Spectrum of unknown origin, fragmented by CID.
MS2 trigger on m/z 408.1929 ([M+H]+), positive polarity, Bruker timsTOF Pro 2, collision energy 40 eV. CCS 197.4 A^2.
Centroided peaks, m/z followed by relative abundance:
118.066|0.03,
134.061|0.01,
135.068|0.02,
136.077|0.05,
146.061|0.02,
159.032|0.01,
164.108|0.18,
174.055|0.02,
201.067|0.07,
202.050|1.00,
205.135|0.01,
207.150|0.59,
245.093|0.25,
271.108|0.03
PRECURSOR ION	C23H26N3O4+
FORMULA	C23H25N3O4
RDBE	13
GROUPS	amide, phenol, methoxy, aniline nitrogen, benzene ring, pyridine, piperazine
NAME	3-[4-(2-ethoxyphenyl)piperazine-1-carbonyl]-7-methoxyquinolin-4-ol
SMILES	COc1ccc2c(O)c(C(=O)N3CCN(c4ccccc4OCC)CC3)cnc2c1
